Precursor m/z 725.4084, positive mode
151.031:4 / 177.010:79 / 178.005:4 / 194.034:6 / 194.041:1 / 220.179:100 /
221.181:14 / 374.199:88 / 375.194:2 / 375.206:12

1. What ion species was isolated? [2M+Na]+
2. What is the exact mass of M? 351.2093
3. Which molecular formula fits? C17H29N5OS
4. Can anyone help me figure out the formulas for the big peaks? 374.199 C17H29N5NaOS+; 220.179 C11H23N3Na+; 177.010 C6H6N2NaOS+
5. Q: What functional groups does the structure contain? tertiary amine, urea, piperidine, thiazole
6. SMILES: CN1CCC(N2CCC(NC(=O)NCCc3nccs3)CC2)CC1
7. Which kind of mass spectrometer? Bruker timsTOF Pro 2
8. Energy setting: 60 eV
9. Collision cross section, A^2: 280.0
